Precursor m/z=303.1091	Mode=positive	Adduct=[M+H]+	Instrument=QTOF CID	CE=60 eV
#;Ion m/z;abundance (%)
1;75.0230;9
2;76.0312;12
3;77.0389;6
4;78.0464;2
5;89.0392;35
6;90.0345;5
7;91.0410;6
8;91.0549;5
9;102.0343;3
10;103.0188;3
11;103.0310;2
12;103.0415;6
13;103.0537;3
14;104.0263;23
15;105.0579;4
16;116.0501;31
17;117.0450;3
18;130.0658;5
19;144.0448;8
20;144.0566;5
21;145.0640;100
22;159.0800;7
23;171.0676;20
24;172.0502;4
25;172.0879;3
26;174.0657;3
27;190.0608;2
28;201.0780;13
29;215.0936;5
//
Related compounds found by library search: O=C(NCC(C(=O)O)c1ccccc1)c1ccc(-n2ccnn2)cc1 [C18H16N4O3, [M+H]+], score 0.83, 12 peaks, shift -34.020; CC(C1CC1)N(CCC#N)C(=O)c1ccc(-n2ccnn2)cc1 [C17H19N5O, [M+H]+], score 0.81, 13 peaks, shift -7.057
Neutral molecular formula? C14H14N4O4
Neutral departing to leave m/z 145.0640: C4H6N4O3
How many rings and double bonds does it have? 10
Inferred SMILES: O=C(O)C1CN(C(=O)c2ccc(-n3ccnn3)cc2)CCO1
